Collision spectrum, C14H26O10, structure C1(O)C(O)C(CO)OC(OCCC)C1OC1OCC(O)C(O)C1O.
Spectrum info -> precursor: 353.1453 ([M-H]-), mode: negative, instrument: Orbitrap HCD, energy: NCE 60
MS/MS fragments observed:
high (>30%) | 59.0135 [C2H3O2-], 71.0135 [C3H3O2-], 85.0291 [C4H5O2-]
mid (5-30%) | 41.0030 [C2HO-], 43.0186 [C2H3O-], 44.9978 [CHO2-], 55.0186 [C3H3O-], 57.0342 [C3H5O-], 73.0291 [C3H5O2-], 83.0134 [C4H3O2-], 99.0086 [C4H3O3-], 101.0240 [C4H5O3-], 113.0240 [C5H5O3-]
